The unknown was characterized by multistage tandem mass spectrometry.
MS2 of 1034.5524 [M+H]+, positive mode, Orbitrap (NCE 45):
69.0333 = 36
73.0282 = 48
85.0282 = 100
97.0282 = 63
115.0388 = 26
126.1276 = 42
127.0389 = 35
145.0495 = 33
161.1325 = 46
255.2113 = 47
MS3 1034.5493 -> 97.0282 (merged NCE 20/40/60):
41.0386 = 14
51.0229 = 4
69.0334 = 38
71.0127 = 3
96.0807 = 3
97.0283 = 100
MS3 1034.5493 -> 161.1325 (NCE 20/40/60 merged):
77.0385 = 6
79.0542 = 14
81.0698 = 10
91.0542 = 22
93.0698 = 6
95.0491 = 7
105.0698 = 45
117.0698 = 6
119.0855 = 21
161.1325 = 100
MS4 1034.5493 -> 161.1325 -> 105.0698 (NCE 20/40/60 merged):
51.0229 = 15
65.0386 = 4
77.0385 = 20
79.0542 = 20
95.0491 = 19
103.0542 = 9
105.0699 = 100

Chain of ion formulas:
C50H84NO21+ -(C45H79NO19)-> C5H5O2+
formula	C50H83NO21
smiles	CC1CCC2(NC1)OC1CC3C4CCC5CC(OC6OC(CO)C(OC7OC(CO)C(O)C(OC8OCC(O)C(O)C8O)C7OC7OC(CO)C(O)C(O)C7O)C(O)C6O)CCC5(C)C4CCC3(C)C1C2C
name	Tomatine
main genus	Solanum
